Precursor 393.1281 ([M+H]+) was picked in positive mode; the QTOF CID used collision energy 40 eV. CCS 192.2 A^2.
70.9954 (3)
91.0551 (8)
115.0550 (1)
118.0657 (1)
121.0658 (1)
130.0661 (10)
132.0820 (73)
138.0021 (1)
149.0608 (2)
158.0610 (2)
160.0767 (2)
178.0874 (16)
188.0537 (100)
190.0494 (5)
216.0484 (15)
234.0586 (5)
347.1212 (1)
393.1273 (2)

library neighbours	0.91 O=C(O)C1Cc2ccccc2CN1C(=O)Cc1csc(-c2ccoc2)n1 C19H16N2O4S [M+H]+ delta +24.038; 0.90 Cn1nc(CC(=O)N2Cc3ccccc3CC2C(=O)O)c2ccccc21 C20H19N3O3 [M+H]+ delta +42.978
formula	C22H20N2O3S
fragments	216.0484 C12H10NOS+, 190.0494 C10H8NO3+, 188.0537 C11H10NS+, 178.0874 C10H12NO2+, 132.0820 C9H10N+, 130.0661 C9H8N+, 91.0551 C7H7+
diagnostic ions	91.0551 = benzyl/tropylium
smiles	O=C(O)C1CN(C(=O)Cc2csc(Cc3ccccc3)n2)Cc2ccccc21
